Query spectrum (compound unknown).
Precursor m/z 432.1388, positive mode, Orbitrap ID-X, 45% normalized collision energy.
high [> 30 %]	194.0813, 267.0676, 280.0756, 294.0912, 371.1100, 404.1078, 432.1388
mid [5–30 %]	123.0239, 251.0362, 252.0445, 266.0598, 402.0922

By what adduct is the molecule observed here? [M+H]+
Fragment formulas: 404.1078 C19H19FN3O4S+, 402.0922 C19H17FN3O4S+, 123.0239 C7H4FO+
Any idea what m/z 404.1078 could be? C19H19FN3O4S+
What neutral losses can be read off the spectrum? C2H4 (ethylene) to 404.1078
Provide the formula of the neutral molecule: C21H22FN3O4S
Q: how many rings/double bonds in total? 12
Substructures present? ketone; methoxy; thioether; benzene ring; aryl fluoride
Structure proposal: CCn1c(SCC(=O)c2ccc(F)cc2)nnc1-c1cc(OC)c(OC)c(OC)c1
